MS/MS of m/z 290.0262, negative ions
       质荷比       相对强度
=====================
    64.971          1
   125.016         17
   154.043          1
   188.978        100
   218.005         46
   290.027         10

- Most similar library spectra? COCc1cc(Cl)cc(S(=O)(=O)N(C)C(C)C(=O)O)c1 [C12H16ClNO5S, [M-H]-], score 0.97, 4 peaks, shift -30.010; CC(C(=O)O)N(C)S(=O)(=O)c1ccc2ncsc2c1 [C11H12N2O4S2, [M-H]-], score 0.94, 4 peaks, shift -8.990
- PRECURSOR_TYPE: [M-H]-
- Formulas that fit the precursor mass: C11H14ClNO4S (+0.9 ppm), C12H10ClN5S (-3.7 ppm), C10H11F2N3OS2 (+8.0 ppm); 56 CHNOPSFCl formulas within 10 ppm
- Molecular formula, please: C11H14ClNO4S
- Fragmentation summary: 218.005 C8H9ClNO2S-; 188.978 C7H6ClO2S-; 125.016 C7H6Cl-
- Any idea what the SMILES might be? Cc1ccc(Cl)cc1S(=O)(=O)N(C)C(C)C(=O)O
- Compound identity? (2S)-2-(N-methyl-5-chloro-2-methylbenzenesulfonamido)propanoic acid
- Instrument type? Bruker timsTOF Pro 2
- Which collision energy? stepped 20/40/60 eV
- Collision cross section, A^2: 160.9
